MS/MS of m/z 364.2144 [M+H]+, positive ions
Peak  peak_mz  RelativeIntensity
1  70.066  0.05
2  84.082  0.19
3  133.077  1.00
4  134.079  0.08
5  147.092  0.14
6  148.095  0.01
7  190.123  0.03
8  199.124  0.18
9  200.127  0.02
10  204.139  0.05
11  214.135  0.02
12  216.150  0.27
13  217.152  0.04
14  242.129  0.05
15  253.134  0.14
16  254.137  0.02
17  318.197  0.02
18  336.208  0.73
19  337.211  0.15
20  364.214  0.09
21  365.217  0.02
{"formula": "C21H25N5O", "fragments": "336.208 C21H26N3O+; 216.150 C13H18N3+; 199.124 C13H15N2+; 133.077 C8H9N2+; 84.082 C5H10N+", "neutral_losses": "N2 (nitrogen) to 336.208", "diagnostic_ions": "84.082 = tetrahydropyridinium (piperidine type)", "smiles": "C#CCCC1(CCC(=O)N2CCCCC2c2nc3ccccc3n2C)N=N1", "name": "3-[3-(but-3-yn-1-yl)-3H-diazirin-3-yl]-1-[2-(1-methyl-1H-1,3-benzodiazol-2-yl)piperidin-1-yl]propan-1-one", "instrument": "Bruker timsTOF Pro 2", "collision_energy": "20 eV", "ccs": "183.7"}
